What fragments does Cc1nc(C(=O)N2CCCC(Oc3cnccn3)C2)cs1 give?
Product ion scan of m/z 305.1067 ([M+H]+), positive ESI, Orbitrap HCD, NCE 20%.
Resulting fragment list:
(209.0745 100) C10H13N2OS+
(144.0114 14)
(155.0273 8) C6H7N2OS+
